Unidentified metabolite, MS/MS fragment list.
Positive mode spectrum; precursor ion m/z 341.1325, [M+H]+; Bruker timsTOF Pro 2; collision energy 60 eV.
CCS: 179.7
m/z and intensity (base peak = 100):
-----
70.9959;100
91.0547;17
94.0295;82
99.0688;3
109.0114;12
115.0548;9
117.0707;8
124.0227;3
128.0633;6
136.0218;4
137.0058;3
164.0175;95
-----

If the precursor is [M+H]+, then M = 341.1325 - 1.0073 = 340.1252 Da.
Formula: C19H20N2O2S, +2.0 ppm, RDBE 11 (one of 70 candidates at 10 ppm).
Key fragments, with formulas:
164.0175 C8H6NOS+, loss of C11H15NO
128.0633 C10H8+, loss of C9H13N2O2S
117.0707 C9H9+, loss of C10H12N2O2S
115.0548 C9H7+, loss of C10H14N2O2S
91.0547 C7H7+, loss of C12H14N2O2S; benzyl/tropylium
Candidate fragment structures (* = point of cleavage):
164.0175 *Cc1csc(-c2ccoc2)n1
117.0707 *CC(*)Cc1ccccc1
115.0548 *CC(*)Cc1ccccc1
91.0547 *Cc1ccccc1
Output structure c1ccc(CC2CN(Cc3csc(-c4ccoc4)n3)CCO2)cc1, formula C19H20N2O2S.
